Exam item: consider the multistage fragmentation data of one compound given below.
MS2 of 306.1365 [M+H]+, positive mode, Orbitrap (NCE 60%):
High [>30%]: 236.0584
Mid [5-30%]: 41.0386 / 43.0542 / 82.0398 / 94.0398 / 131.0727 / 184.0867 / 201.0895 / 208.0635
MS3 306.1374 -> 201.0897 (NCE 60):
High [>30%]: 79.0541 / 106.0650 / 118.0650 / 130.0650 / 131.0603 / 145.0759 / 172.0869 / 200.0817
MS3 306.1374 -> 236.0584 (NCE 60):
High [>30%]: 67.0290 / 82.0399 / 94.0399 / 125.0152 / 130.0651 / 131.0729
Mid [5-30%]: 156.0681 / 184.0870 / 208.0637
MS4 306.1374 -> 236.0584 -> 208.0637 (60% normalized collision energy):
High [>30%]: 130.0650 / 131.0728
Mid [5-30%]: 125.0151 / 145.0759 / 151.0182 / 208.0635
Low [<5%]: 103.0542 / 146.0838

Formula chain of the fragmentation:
C16H21ClN3O+ -(C5H10Cl)-> C11H11N3O+
C16H21ClN3O+ -(C5H10)-> C11H11ClN3O+ -(CO)-> C10H11ClN3+
Question: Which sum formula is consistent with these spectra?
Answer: C16H20ClN3O
Question: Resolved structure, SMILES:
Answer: Cc1c(Cl)cccc1-n1ccnc(NCCC(C)C)c1=O
